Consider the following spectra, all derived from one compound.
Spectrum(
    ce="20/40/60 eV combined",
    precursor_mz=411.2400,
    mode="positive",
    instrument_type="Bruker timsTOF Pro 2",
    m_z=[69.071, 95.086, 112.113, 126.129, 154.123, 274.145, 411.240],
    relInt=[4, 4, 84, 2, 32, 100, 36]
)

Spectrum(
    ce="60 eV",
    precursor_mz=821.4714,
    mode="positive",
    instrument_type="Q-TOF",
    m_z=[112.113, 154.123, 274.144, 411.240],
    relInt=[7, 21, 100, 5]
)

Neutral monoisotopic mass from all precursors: 410.2327 from 411.2400 as [M+H]+, 410.2321 from 821.4714 as [2M+H]+.
{"formula": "C23H30N4O3", "fragments": "from the [2M+H]+ precursor, 411.240 C23H31N4O3+, 274.144 C16H20NO3+, 154.123 C9H16NO+, 112.113 C7H14N+", "smiles": "CC1CCCC(C)N1C(=O)COc1ccc(C(=O)N2CCC(n3cccn3)C2)cc1", "name": "1-(2,6-dimethylpiperidin-1-yl)-2-{4-[3-(1H-pyrazol-1-yl)pyrrolidine-1-carbonyl]phenoxy}ethan-1-one"}
